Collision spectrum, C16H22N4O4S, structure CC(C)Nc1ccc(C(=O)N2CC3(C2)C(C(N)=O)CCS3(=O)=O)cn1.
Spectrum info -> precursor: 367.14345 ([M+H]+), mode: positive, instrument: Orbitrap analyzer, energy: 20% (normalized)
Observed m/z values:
**High, > 30 %** 163.08676 [C9H11N2O+] 367.14370 [C16H23N4O4S+]
**Mid, 5–30 %** 121.03973 [C6H5N2O+] 180.11351 [C9H14N3O+]
**Low, ≤ 5 %** 138.06635 170.02740 [C7H8NO2S+] 181.09750 325.09717 [C13H17N4O4S+]
